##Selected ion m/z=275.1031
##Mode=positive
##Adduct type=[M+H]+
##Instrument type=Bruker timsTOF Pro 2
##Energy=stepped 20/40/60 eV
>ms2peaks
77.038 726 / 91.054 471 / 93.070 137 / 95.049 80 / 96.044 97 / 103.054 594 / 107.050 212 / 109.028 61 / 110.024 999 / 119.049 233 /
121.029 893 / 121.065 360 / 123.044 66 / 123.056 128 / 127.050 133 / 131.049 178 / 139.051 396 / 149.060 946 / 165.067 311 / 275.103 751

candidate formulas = C14H14N2O4 (+1.7 ppm), C8H16F2N2O6 (-6.6 ppm), C9H20FO6P (-8.5 ppm); 34 CHNOPSFCl formulas within 10 ppm
formula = C14H14N2O4
smiles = Cc1cc(C(=O)NCC2COc3ccccc3O2)no1
